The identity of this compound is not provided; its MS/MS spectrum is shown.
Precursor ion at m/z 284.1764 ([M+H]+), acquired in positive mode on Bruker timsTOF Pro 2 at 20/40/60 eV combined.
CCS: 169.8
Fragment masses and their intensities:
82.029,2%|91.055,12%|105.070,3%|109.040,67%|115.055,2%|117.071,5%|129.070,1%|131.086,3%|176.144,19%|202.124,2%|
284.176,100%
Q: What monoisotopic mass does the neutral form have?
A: 283.1685
Q: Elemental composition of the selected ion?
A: C17H22N3O+
Q: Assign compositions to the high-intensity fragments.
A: 176.144 C12H18N+, 117.071 C9H9+, 109.040 C5H5N2O+, 105.070 C8H9+, 91.055 C7H7+
Q: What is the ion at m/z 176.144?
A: C12H18N+
Q: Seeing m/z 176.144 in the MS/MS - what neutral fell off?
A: C5H4N2O
Q: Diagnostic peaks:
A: 91.055 = benzyl/tropylium
Q: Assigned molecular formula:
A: C17H21N3O
Q: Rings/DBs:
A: 9
Q: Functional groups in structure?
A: amide, benzene ring, pyrazole
Q: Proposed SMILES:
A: Cc1[nH]ncc1C(=O)N1CCCC(c2ccccc2)CC1
